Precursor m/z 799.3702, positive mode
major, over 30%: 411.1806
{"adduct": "[2M+Na]+", "formula": "C23H24N4O2", "rdbe": "14", "instrument": "Bruker timsTOF Pro 2", "collision_energy": "20 eV", "ccs": "271.0"}
